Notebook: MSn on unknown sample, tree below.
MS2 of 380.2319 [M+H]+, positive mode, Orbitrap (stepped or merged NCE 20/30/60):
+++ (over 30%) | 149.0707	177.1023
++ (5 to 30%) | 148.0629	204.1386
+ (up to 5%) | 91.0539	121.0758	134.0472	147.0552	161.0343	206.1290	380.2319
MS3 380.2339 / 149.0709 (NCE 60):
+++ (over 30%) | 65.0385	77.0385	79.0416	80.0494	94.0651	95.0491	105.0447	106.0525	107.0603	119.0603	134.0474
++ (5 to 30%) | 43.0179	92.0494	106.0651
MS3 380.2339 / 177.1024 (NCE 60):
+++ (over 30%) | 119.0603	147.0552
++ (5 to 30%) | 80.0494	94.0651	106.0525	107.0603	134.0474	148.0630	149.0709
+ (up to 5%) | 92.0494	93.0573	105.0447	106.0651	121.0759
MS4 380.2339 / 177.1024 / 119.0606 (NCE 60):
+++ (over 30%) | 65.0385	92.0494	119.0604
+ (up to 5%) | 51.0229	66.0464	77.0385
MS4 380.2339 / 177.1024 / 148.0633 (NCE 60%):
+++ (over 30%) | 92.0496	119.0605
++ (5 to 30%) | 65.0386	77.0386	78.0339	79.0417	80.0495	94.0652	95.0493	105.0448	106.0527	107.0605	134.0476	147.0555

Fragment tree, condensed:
C23H30N3O2+, minus C15H21NO gives C8H9N2O+
C23H30N3O2+, minus C13H17NO gives C10H13N2O+, minus C3H6O gives C7H7N2+
C23H30N3O2+, minus C13H17NO gives C10H13N2O+, minus C2H5 gives C8H8N2O+
Q: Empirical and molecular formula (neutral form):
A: C23H29N3O2
Q: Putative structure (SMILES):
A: CCN(C)c1ccccc1NC(=O)N1CC2(CCOCC2)C1c1ccccc1
